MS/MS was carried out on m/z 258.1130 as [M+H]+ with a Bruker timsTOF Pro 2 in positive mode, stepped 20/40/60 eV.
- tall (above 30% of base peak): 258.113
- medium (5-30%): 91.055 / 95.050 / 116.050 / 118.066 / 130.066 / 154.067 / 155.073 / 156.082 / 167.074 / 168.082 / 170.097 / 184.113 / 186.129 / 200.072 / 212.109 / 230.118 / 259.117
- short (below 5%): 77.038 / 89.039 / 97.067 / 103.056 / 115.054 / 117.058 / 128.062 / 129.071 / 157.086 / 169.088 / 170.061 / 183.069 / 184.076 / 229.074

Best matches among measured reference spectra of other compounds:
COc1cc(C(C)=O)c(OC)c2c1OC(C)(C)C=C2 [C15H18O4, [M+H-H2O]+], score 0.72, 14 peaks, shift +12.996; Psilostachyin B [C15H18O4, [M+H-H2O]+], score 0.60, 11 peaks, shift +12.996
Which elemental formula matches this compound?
C15H15NO3
Determine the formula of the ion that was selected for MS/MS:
C15H16NO3+
For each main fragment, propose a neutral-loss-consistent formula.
230.118 C14H16NO2+; 184.113 C13H14N+; 156.082 C11H10N+; 118.066 C8H8N+; 95.050 C6H7O+
Motif-indicating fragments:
91.055 = benzyl/tropylium
Top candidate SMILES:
O=C(O)C1CN(C(=O)C2CC23CC3)c2ccccc21
